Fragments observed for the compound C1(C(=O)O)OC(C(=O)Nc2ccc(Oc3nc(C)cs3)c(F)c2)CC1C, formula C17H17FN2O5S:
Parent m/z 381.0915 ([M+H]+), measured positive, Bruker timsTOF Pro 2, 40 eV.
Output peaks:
strong (>30%): 83.050 [C5H7O+] 101.060 [C5H9O2+] 111.048 114.001 [C4H4NOS+] 164.086 [C10H11FN+] 225.050 [C10H10FN2OS+] 307.092 [C15H16FN2O2S+]
medium (5-30%): 335.086 [C16H16FN2O3S+]
